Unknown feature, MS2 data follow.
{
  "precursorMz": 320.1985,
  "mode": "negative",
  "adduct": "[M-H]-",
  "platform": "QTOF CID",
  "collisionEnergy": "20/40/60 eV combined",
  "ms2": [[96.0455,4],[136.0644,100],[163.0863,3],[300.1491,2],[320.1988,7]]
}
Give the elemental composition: C17H27N3O3
Structure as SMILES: Cc1n[nH]c(C)c1C1COCCN1C(=O)COC1CCCCC1
